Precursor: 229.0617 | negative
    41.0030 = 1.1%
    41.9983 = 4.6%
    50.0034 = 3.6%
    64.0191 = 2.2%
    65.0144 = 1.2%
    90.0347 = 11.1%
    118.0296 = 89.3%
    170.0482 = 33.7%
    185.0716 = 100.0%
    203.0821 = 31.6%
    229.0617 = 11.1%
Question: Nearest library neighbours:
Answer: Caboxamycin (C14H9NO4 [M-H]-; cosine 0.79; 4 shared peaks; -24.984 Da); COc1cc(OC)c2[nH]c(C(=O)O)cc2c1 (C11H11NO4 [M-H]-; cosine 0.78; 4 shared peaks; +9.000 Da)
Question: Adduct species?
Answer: [M-H]-
Question: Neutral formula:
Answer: C12H10N2O3
Question: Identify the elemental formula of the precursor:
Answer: C12H9N2O3-
Question: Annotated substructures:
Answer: carboxylic acid; methoxy; benzene ring; pyrimidine
Question: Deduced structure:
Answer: COc1ccccc1-c1ncc(C(=O)O)cn1
Question: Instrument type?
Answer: Orbitrap ID-X, MSn scans merged into one pseudo-MS2
Question: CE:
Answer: merged NCE 15/20/40/60
